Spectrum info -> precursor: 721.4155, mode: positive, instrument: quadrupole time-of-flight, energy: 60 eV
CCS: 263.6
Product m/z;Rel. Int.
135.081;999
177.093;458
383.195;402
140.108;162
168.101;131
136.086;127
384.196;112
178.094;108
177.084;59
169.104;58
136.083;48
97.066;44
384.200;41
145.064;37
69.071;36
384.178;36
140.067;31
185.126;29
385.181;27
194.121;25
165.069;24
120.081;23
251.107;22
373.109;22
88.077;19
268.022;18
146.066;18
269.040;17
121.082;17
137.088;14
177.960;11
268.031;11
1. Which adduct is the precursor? [2M+H]+
2. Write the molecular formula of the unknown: C20H28N2O4
3. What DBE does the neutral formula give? 8
4. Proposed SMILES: COC(=O)CC(NC(=O)C(C)NC(=O)C1CCCC1)c1ccc(C)cc1
